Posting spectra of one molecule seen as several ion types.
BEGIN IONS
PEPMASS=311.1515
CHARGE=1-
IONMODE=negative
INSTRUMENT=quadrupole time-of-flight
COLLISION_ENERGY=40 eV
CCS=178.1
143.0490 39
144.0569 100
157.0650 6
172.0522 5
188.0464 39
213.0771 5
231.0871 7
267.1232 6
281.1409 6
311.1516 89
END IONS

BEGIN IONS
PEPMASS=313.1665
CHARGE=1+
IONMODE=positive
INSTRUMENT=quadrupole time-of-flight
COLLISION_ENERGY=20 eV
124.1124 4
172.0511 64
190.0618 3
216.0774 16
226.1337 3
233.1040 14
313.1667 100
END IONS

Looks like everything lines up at 312.1588 from 311.1515 as [M-H]-; 312.1592 from 313.1665 as [M+H]+ neutral.
Top-ranked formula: C17H20N4O2. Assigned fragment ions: from the [M+H]+ precursor, 233.1040 C11H13N4O2+, 216.0774 C11H10N3O2+, 172.0511 C9H6N3O+, 124.1124 C8H14N+. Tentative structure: O=C(c1cccc(-c2ncn[nH]2)c1)N1CCOC2(CCCC2)C1.
